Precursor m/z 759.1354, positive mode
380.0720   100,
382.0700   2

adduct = [2M+H]+
neutral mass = 379.0636
formula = C14H16F3N3O2S2
rdbe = 7
instrument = Bruker timsTOF Pro 2
collision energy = 20 eV
ccs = 245.5
